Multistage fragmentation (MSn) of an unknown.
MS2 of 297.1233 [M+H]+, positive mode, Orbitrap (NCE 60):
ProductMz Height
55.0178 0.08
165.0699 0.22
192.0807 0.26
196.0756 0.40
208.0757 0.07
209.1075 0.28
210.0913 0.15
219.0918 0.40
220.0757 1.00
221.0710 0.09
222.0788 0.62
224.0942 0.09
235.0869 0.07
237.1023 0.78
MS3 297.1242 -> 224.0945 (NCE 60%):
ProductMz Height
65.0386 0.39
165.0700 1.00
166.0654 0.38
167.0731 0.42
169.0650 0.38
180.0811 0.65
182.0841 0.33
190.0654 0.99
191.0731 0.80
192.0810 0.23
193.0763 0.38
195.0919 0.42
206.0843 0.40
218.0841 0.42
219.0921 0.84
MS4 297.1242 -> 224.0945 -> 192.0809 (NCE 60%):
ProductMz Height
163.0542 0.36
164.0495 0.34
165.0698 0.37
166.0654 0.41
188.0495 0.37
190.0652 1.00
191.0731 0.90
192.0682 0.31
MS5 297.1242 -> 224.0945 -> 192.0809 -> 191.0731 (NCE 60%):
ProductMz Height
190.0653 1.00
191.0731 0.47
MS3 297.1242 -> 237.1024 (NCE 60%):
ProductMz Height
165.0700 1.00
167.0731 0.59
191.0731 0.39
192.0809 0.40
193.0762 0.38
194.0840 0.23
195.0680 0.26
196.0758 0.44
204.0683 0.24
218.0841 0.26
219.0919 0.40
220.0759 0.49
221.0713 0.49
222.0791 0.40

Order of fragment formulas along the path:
C17H17N2O3+ -(C3H5O2)-> C14H12N2O+ -(H2NO)-> C14H10N+ -(H)-> C14H9N+
C17H17N2O3+ -(C2H4O2)-> C15H13N2O+
What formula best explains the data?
C17H16N2O3
Write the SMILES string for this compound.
Cc1c[nH]c(C=C2C(=O)Nc3ccccc32)c1CCC(=O)O
